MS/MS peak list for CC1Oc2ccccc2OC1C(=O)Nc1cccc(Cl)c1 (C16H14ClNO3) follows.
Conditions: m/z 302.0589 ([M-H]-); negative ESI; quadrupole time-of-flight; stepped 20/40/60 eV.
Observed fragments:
Peak m/z:
302.060 218.039 194.037 149.061 149.025 126.012 121.030 109.030 108.022 93.035 67.019
rel. int.:
47 6 29 8 97 51 100 91 69 93 4
assignment:
[C16H13ClNO3-] - [C10H9ClNO-] [C9H9O2-] [C8H5O3-] [C6H5ClN-] [C7H5O2-] [C6H5O2-] - [C6H5O-] [C4H3O-]
Collision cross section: 171.8
